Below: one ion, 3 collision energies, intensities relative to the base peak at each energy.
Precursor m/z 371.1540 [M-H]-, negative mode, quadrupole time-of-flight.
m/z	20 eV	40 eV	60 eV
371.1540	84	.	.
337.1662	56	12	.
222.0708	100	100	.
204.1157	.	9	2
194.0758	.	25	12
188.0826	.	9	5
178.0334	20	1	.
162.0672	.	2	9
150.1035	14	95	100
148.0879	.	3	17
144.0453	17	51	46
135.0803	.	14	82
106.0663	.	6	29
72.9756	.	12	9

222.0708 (C10H12N3OS-) is most intense at low collision energy but is overtaken by 150.1035 (C8H12N3-) at high collision energy.
{"fragments": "222.0708 C10H12N3OS-; 194.0758 C9H12N3S-; 178.0334 C9H8NOS-; 150.1035 C8H12N3-; 148.0879 C8H10N3-; 106.0663 C7H8N-; 72.9756 C2HOS-", "formula": "C19H24N4O2S", "smiles": "Cc1cccc(NC(=O)CSCC(=O)Nc2c3c(nn2C)CCCC3)c1", "name": "N-(2-methyl-4,5,6,7-tetrahydro-2H-indazol-3-yl)-2-({[(3-methylphenyl)carbamoyl]methyl}sulfanyl)acetamide"}
